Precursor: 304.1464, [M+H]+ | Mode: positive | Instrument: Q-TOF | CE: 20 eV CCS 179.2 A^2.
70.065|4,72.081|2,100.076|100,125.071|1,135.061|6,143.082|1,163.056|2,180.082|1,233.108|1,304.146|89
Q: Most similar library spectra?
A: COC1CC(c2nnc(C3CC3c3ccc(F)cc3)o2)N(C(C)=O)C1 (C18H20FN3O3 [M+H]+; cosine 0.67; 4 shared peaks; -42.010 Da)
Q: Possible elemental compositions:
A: C13H19F2N3O3 (-1.1 ppm), C16H18FN3O2 (+2.7 ppm), C13H22ClF4N (+4.7 ppm), C19H17N3O (+6.5 ppm), C9H23F2N5S2 (+9.3 ppm); 27 CHNOPSFCl formulas within 10 ppm
Q: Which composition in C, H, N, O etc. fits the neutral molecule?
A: C16H18FN3O2
Q: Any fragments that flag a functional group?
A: 100.076 = methylene-morpholinium
Q: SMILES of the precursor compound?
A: CN1CCOC(c2noc(C3(c4ccccc4F)CC3)n2)C1
